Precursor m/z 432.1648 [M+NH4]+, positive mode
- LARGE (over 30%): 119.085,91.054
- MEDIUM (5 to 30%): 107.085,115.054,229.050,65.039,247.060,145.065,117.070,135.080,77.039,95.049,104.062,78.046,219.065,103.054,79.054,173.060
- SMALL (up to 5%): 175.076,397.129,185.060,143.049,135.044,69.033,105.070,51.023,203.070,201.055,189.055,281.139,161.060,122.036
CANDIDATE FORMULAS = C12H20F2N6O8 (-0.2 ppm), C22H22O8 (-1.2 ppm), C17H26Cl2F6 (-1.5 ppm), C15H28ClN2O7P (-3.1 ppm); 100 CHNOPSFCl formulas within 5 ppm
FORMULA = C22H22O8
FRAGMENTS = 229.050 C13H9O4+; 115.054 C9H7+; 107.085 C8H11+; 91.054 C7H7+; 65.039 C5H5+
SMILES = COc1cc(C2c3cc4c(cc3C(O)C3COC(=O)C23)OCO4)cc(OC)c1OC
MAIN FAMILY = Berberidaceae
INSTRUMENT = Orbitrap ID-X, MSn scans merged into one pseudo-MS2
COLLISION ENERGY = stepped or merged NCE 15/20/40/60
